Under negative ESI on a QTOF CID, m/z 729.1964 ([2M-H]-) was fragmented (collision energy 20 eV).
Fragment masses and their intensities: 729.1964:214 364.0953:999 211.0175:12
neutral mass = 365.1021
formula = C14H18F3N3O3S
